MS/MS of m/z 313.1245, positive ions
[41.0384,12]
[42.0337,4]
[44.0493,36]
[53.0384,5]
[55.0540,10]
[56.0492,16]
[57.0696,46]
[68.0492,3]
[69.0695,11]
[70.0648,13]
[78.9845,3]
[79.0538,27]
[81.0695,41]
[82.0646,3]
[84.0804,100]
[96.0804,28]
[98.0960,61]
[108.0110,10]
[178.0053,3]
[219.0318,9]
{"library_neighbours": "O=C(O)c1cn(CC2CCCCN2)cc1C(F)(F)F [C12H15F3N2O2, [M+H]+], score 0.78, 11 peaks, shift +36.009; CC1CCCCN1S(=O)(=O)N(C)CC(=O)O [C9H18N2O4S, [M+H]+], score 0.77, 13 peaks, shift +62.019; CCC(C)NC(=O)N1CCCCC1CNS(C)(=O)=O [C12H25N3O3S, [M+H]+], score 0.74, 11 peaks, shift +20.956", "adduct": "[M+H]+", "candidate_formulas": "C13H23Cl2FN2O (+0.2 ppm), C11H24N2O4S2 (-1.7 ppm), C11H16N6O5 (-3.2 ppm), C16H22Cl2N2 (+3.9 ppm); 26 CHNOPSFCl formulas within 5 ppm", "formula": "C11H24N2O4S2", "fragments": "98.0960 C6H12N+, 84.0804 C5H10N+, 57.0696 C4H9+", "diagnostic_ions": "84.0804 = tetrahydropyridinium (piperidine type); 57.0696 = butyl cation", "smiles": "CCCCS(=O)(=O)N1CCCCC1CNS(C)(=O)=O", "instrument": "Orbitrap ID-X", "collision_energy": "60% (normalized)"}
